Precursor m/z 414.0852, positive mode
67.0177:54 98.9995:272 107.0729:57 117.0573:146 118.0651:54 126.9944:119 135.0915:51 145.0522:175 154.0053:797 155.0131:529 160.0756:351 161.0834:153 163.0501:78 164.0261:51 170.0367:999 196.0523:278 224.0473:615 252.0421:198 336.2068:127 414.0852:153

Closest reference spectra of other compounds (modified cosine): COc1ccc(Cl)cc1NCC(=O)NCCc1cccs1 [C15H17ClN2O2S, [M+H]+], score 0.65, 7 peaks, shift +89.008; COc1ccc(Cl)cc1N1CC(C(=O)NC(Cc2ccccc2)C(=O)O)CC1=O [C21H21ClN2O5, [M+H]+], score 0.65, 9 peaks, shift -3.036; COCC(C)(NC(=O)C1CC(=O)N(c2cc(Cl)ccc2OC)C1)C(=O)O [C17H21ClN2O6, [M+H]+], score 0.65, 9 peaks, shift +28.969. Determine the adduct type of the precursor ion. [M+H]+. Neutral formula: C20H16ClN3O5. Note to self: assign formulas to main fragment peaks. 224.0473 C11H11ClNO2+, 196.0523 C10H11ClNO+, 170.0367 C8H9ClNO+, 160.0756 C10H10NO+, 154.0053 C7H5ClNO+. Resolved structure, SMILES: C1C(c2nc(-c3ccc4c(c3)OCO4)no2)CC(=O)N1c1cc(Cl)ccc1OC. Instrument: Orbitrap ID-X, MSn scans merged into one pseudo-MS2. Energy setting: merged NCE 20/30/40/60.
